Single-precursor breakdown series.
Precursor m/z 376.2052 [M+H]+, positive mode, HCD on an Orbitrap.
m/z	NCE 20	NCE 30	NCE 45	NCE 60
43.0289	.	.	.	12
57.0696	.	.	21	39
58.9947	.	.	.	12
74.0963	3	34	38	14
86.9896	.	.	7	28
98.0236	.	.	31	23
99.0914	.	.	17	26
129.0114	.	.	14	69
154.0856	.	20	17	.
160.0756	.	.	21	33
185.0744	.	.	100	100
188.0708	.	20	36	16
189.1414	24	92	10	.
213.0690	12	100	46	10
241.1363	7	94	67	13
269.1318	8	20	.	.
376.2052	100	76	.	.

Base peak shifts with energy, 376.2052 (C20H30N3O2S+) first, then 185.0744 (C8H13N2OS+) at the top of the ramp.
{"fragments": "269.1318 C13H21N2O2S+, 241.1363 C12H21N2OS+, 213.0690 C9H13N2O2S+, 189.1414 C9H21N2S+, 188.0708 C11H10NO2+, 185.0744 C8H13N2OS+, 160.0756 C10H10NO+, 154.0856 C8H12NO2+", "formula": "C20H29N3O2S", "name": "2-[3-butyl-2-(butylimino)-4-oxo-1,3-thiazolidin-5-yl]-N-(3-methylphenyl)acetamide", "smiles": "CCCCN=C1SC(CC(=O)Nc2cccc(C)c2)C(=O)N1CCCC"}
